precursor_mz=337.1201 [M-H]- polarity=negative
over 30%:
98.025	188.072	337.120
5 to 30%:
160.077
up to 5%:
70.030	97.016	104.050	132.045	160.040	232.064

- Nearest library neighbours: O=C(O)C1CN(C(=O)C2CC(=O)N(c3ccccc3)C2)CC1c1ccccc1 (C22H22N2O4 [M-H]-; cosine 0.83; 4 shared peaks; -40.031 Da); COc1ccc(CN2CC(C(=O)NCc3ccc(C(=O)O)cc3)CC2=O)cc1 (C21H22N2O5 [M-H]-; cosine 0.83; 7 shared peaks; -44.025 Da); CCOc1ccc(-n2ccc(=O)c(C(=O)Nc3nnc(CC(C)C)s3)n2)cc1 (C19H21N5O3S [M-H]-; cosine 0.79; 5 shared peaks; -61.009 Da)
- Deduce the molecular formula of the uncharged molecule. C19H18N2O4
- Fragment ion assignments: 188.072 C11H10NO2-, 160.077 C10H10NO-, 160.040 C9H6NO2-, 104.050 C7H6N-, 98.025 C4H4NO2-
- Output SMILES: O=C(O)c1ccc(CNC(=O)C2CC(=O)N(c3ccccc3)C2)cc1
- MS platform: Bruker timsTOF Pro 2
- Collision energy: stepped 20/40/60 eV
- CCS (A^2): 190.2
